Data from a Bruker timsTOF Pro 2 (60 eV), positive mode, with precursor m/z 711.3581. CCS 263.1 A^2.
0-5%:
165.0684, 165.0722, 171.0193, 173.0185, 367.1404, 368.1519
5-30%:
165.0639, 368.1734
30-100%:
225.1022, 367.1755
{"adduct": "[2M+Na]+", "formula": "C18H24N4O3", "smiles": "Cc1ccc(-c2nc(CCNC(=O)NCC(C)(C)C(N)=O)co2)cc1"}
